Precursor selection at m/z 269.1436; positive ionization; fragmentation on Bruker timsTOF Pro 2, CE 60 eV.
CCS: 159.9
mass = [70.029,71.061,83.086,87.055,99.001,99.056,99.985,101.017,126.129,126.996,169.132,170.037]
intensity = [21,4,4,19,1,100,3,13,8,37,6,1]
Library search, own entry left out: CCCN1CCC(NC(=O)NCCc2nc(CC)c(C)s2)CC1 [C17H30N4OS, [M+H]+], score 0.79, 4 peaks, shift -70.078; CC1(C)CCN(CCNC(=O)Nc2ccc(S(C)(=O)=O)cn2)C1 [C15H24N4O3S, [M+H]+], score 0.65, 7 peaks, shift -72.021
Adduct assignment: [M+H]+
Write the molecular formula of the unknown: C12H20N4OS
Which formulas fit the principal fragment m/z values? 126.996 C4H3N2OS+, 99.056 C4H7N2O+, 70.029 C3H4NO+
What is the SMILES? c1(NC(=O)NCCN2CCCCC2C)nccs1
